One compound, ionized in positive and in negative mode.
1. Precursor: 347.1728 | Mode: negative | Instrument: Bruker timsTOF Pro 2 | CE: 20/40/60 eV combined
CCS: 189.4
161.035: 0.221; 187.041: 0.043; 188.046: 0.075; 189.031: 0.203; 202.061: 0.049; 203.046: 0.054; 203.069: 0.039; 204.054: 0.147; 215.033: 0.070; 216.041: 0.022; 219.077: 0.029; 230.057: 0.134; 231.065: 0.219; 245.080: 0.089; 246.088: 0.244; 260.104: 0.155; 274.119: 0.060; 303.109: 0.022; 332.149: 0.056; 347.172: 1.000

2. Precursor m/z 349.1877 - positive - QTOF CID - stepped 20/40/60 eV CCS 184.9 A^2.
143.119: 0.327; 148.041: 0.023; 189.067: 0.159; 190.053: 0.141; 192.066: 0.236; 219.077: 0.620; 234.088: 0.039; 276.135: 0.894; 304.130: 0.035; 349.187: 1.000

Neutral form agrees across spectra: 348.1801 from 347.1728 as [M-H]-; 348.1804 from 349.1877 as [M+H]+.
FORMULA: C17H24N4O4
FRAGMENTS: from the [M-H]- precursor, 260.104 C13H14N3O3-; 246.088 C12H12N3O3-; 204.054 C10H8N2O3-; 189.031 C9H5N2O3-; 161.035 C8H5N2O2-
SMILES: O(C)c1cc2c(=O)[nH]c(CN(CC)CC(=O)NCC)nc2cc1OC
